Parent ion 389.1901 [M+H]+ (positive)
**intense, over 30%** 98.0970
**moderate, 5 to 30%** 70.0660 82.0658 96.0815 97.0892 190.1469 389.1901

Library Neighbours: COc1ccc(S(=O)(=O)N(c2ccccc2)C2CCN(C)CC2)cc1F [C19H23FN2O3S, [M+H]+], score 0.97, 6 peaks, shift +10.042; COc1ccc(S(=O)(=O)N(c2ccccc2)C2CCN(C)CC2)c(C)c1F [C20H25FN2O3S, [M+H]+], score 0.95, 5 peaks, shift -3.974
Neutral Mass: 388.1821
Formula: C21H28N2O3S
Smiles: COc1c(C)cc(C)cc1S(=O)(=O)N(c1ccccc1)C1CCN(C)CC1
Instrument: Bruker timsTOF Pro 2
Collision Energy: stepped 20/40/60 eV
Ccs: 187.8
